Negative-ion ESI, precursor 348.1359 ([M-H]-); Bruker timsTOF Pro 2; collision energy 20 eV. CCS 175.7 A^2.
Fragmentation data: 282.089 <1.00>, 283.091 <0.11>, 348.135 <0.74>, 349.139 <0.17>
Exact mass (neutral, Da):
349.1426
Predicted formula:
C20H19N3O3
Write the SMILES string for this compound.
Cc1cc2cc(NC(=O)CN3C(=O)C4C5C=CC(C5)C4C3=O)ccc2[nH]1
